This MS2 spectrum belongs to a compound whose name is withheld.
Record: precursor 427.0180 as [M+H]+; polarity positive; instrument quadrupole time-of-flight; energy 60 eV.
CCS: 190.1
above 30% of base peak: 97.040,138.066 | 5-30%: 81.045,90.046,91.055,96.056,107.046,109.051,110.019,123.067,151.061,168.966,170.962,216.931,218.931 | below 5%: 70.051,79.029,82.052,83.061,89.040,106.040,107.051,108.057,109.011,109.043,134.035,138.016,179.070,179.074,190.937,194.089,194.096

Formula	C14H15BrN6O3S
Smiles	N(c1nnn(Cc2noc(C)n2)c1C)S(=O)(=O)c1ccc(Br)c(C)c1
